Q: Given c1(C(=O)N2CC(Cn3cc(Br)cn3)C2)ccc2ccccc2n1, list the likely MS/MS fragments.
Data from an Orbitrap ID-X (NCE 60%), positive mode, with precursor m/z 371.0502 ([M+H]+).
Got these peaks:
71.049, 4
96.044, 3
119.060, 7
120.068, 4
128.049, 23
146.060, 100
146.955, 11
155.060, 9
158.955, 40
174.055, 6
185.071, 4
186.986, 3
198.986, 8
216.997, 34
225.102, 3
241.992, 49
